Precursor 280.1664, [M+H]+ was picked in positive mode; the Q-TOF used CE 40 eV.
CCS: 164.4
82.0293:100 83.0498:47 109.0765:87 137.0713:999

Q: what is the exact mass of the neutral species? 279.1583. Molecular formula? C14H21N3O3. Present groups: amide; morpholine; pyrazole. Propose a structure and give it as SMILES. CCc1nn(C)cc1C(=O)N1CCOC2(CCOC2)C1.
